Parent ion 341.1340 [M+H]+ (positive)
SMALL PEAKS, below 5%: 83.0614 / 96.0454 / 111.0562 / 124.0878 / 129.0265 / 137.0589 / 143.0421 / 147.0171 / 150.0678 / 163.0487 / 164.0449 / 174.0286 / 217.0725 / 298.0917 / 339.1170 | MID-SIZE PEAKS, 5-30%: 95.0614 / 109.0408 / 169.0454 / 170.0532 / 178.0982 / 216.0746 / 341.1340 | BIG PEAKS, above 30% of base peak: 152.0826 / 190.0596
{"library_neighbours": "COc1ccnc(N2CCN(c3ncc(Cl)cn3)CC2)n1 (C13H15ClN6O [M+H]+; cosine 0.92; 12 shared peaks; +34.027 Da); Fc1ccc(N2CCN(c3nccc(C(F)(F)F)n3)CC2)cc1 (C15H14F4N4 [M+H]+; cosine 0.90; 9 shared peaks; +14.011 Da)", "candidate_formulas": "C14H15F3N6O (+2.3 ppm), C9H22ClN8O2P (-7.2 ppm), C9H18F2N8O2S (+7.6 ppm); 68 CHNOPSFCl formulas within 10 ppm", "formula": "C14H15F3N6O", "precursor_ion": "C14H16F3N6O+", "fragments": "216.0746 C9H9F3N3+; 190.0596 C7H7F3N3+; 178.0982 C9H12N3O+; 152.0826 C7H10N3O+; 109.0408 C5H5N2O+", "smiles": "COc1ccnc(N2CCN(c3nccc(C(F)(F)F)n3)CC2)n1", "instrument": "Bruker timsTOF Pro 2", "collision_energy": "40 eV", "ccs": "177.0"}
